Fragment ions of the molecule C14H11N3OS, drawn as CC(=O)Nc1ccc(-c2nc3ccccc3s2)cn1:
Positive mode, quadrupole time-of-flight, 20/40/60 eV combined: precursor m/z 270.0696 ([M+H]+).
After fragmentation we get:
109.011 (182), 140.050 (218), 184.022 (100), 211.033 (999, C12H7N2S+), 213.031 (61), 228.060 (982, C12H10N3S+), 252.059 (344, C14H10N3S+), 270.070 (566, C14H12N3OS+)
CCS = 160.6
